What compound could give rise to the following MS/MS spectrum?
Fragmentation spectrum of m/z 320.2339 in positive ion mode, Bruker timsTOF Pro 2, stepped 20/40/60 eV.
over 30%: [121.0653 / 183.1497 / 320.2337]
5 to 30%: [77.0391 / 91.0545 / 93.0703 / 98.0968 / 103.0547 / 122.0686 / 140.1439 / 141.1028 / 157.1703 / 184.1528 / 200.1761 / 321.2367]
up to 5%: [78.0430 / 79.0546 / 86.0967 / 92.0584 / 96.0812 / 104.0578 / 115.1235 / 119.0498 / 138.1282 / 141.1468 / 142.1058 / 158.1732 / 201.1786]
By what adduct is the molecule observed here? [M+H]+. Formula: C18H29N3O2. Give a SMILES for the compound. CC(C)N1CCCC(CNC(=O)NC2CCCc3occc32)C1.
